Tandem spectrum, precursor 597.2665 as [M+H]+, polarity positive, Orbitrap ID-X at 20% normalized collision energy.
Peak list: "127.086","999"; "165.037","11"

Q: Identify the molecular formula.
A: C33H36N6O3S
Q: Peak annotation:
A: 127.086 C6H11N2O+
Q: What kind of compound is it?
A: Anilides
Q: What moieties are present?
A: amide, lactam, tertiary amine, aniline nitrogen, benzene ring, piperazine, thiophene
Q: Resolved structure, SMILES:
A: c1cc(C2C(=O)N(C)CCN2C)ccc1Nc1nc(-c2cccc(NC(=O)c3cc4c(s3)CCCC4)c2C)cn(C)c1=O
